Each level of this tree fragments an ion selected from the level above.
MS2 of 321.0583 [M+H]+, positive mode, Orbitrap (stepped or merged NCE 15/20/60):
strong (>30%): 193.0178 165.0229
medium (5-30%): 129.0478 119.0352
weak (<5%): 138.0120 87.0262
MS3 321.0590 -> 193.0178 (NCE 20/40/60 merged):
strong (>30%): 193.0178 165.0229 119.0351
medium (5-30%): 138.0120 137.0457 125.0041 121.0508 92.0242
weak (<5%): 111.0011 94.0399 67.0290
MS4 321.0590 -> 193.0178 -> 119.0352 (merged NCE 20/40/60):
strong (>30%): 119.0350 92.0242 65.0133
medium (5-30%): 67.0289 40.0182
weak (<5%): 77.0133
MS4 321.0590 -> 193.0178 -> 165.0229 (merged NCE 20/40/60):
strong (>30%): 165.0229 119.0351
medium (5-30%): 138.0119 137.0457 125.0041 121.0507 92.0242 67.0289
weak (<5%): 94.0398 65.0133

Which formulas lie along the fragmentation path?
C12H13N6OS2+ -(C5H8N2S)-> C7H5N4OS+ -(C2H2OS)-> C5H3N4+
C12H13N6OS2+ -(C5H8N2S)-> C7H5N4OS+ -(CO)-> C6H5N4S+
Give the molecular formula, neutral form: C12H12N6OS2. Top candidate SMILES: Cc1nc(NC(=O)CSc2ncnc3nc[nH]c23)sc1C.
